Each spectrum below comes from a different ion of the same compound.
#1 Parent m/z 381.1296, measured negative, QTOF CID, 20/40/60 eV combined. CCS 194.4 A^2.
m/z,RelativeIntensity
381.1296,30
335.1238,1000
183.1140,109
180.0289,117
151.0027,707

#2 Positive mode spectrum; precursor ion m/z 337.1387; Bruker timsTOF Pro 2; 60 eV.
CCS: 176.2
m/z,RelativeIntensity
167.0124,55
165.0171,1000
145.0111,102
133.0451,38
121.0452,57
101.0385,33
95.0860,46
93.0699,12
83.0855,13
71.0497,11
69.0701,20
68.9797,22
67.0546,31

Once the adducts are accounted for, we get 336.1314 from 381.1296 as [M+HCOO]-; 336.1314 from 337.1387 as [M+H]+.
Question: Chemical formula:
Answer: C17H21FN2O2S
Question: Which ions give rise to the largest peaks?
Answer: from the [M+H]+ precursor, 165.0171 C9H6FS+; 145.0111 C9H5S+; 95.0860 C7H11+; 67.0546 C5H7+
Question: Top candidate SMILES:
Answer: N(C(=O)NCc1cc2cc(F)ccc2s1)C(C)C1CCOCC1
